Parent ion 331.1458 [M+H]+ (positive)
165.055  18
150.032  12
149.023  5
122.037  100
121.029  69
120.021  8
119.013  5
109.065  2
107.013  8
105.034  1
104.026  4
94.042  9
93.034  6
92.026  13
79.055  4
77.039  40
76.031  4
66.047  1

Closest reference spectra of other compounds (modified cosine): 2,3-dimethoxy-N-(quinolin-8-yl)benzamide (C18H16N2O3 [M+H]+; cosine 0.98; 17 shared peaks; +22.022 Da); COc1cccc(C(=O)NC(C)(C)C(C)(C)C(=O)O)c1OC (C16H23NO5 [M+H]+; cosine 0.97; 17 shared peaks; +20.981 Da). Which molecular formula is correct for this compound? C18H19FN2O3. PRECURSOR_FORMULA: C18H20FN2O3+. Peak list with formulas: 165.055 C9H9O3+; 150.032 C8H6O3+; 149.023 C8H5O3+; 122.037 C7H6O2+; 121.029 C7H5O2+; 120.021 C7H4O2+; 93.034 C6H5O+; 92.026 C6H4O+. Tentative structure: COc1cccc(C(=O)Nc2ccc(F)cc2NC2CC2)c1OC. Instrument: Bruker timsTOF Pro 2. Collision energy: 60 eV. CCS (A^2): 176.4.
